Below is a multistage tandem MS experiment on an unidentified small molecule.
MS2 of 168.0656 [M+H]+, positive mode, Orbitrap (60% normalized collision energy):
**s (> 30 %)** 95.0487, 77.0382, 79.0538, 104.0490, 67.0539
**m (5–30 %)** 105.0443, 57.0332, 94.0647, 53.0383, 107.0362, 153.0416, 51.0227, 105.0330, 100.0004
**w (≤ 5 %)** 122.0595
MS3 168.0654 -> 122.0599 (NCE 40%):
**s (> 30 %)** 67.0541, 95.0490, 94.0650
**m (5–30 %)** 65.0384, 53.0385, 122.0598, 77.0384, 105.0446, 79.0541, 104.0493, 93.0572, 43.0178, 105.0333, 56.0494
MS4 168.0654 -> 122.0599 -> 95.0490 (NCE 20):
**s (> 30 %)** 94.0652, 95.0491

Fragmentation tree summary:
C8H10NO3+ -(CH2O2)-> C7H8NO+ -(CHN)-> C6H7O+
1. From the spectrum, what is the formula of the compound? C8H9NO3
2. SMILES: CCc1cc(C(=O)O)cc(=O)[nH]1
